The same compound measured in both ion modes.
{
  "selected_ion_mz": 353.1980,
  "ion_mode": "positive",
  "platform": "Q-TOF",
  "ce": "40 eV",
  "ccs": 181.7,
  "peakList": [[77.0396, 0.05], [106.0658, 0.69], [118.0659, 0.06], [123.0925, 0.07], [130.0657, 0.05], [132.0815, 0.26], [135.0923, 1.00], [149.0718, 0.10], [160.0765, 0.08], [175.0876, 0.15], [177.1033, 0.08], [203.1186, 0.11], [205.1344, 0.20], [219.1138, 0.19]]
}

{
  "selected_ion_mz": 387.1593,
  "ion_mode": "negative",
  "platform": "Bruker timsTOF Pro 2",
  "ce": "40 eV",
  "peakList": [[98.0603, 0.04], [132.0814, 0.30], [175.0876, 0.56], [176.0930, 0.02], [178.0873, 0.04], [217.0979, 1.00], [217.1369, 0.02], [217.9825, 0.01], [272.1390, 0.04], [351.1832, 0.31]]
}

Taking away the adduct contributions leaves 352.1907 from 353.1980 as [M+H]+, 352.1899 from 387.1593 as [M+Cl]-.
- Determine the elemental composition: C20H24N4O2
- Note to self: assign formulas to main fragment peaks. from the [M+H]+ precursor, 219.1138 C12H15N2O2+, 205.1344 C12H17N2O+, 135.0923 C8H11N2+, 132.0815 C9H10N+, 106.0658 C7H8N+
- Structure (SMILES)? CCN1C(=O)CCC(C(=O)NCc2ccc(C)nc2)C1c1ccncc1
